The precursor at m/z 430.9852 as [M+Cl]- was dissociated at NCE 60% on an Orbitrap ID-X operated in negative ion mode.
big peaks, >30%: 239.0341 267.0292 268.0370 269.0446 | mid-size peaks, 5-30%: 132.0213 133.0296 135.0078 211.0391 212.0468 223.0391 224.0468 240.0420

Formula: C12H19Cl3O8
Name: Trichlorogalactosucrose
Smiles: OCC1OC(OC2(CCl)OC(CCl)C(O)C2O)C(O)C(O)C1Cl
